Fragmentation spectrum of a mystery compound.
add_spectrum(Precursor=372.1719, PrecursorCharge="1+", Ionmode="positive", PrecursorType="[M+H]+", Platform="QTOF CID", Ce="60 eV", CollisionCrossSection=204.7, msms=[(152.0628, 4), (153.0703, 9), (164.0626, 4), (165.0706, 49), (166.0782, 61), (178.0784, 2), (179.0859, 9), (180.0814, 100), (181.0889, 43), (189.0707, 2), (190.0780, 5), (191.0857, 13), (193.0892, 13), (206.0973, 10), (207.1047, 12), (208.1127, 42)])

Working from [M+H]+: M = 372.1719 - 1.0073 = 371.1646 Da.
70 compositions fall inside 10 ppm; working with C23H21N3O2 (+3.4 ppm; RDBE 15).
So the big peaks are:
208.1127 C15H14N+, loss of C8H8N2O2
193.0892 C14H11N+, loss of C9H11N2O2
191.0857 C15H11+, loss of C8H11N3O2
181.0889 C13H11N+, loss of C10H11N2O2
180.0814 C13H10N+, loss of C10H12N2O2
166.0782 C13H10+, loss of C10H12N3O2
165.0706 C13H9+, loss of C10H13N3O2
Annotation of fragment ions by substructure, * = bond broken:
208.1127 *C(C)Nc1ccc2c(c1)Cc1ccccc1-2
193.0892 *C(*)Nc1ccc2c(c1)Cc1ccccc1-2
181.0889 *Nc1ccc2c(c1)Cc1ccccc1-2
180.0814 *Nc1ccc2c(c1)Cc1ccccc1-2
The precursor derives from 4-{2-[(9H-fluoren-2-yl)amino]propanamido}benzamide (C23H21N3O2), SMILES NC(=O)c1ccc(NC(=O)C(C)Nc2ccc3c(c2)Cc2ccccc2-3)cc1.
